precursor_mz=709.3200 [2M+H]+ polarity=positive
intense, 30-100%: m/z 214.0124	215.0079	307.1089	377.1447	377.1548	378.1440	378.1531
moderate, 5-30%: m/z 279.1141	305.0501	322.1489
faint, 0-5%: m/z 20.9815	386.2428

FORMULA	C16H26N4OS2
RDBE	6
SMILES	CC(C)N(C(=O)CSc1nnc(NC2CC2)s1)C1CCCCC1
INSTRUMENT	Bruker timsTOF Pro 2
COLLISION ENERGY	60 eV
CCS	259.4
